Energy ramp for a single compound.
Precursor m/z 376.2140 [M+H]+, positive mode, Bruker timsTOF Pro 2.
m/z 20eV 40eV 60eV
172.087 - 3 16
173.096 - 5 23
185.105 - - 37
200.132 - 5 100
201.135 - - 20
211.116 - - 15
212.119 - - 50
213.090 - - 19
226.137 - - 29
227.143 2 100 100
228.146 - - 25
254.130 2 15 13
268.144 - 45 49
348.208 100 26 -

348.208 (C22H26N3O+) is most intense at low collision energy but is overtaken by 200.132 (C13H16N2+) at high collision energy.
- Which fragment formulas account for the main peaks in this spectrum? 348.208 C22H26N3O+; 268.144 C16H18N3O+; 254.130 C15H16N3O+; 213.090 C12H11N3O+; 212.119 C13H14N3+; 200.132 C13H16N2+; 172.087 C10H10N3+
- Give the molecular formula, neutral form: C22H25N5O
- Compound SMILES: C#CCCC1(CCC(=O)Nc2cccc(-c3cn4c(n3)C(C)CCC4)c2)N=N1
